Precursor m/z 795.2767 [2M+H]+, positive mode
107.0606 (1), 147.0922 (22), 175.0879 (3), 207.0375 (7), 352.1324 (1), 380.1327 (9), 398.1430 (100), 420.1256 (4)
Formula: C20H17F2N5O2
Groups: amide; lactam; benzene ring; pyridine; pyrazole; aryl fluoride
Smiles: c1(C(=O)NC2CCCN(c3cccnc3)C2=O)ccn(-c2c(F)cccc2F)n1
Instrument: Bruker timsTOF Pro 2
Collision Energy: 20/40/60 eV combined
Ccs: 278.5
